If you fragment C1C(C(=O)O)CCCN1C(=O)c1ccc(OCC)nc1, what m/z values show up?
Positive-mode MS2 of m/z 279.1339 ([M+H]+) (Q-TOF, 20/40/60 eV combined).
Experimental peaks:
m/z	Int.
84.081	13
94.029	14
122.024	77
124.040	23
130.087	10
150.056	18
251.103	49
279.135	100
CCS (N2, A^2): 163.9
